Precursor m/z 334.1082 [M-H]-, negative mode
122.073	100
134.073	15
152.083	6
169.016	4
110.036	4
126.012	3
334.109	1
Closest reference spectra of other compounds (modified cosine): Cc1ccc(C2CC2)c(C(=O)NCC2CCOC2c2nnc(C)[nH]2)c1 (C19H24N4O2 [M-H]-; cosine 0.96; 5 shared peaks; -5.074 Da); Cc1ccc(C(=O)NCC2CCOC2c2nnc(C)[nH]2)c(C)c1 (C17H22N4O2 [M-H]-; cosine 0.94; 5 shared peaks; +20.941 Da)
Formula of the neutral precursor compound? C15H18ClN5O2
Determine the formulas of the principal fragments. 152.083 C7H10N3O-, 134.073 C7H8N3-, 126.012 C6H5ClN-, 122.073 C6H8N3-, 110.036 C4H4N3O-
Propose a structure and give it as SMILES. Cc1nnc(C2OCCC2CNC(=O)c2cncc(Cl)c2C)[nH]1
Annotated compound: 5-chloro-4-methyl-N-{[(2S,3S)-2-(5-methyl-4H-1,2,4-triazol-3-yl)oxolan-3-yl]methyl}pyridine-3-carboxamide
Which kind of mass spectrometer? Bruker timsTOF Pro 2
Energy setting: 40 eV
Collision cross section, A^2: 177.5
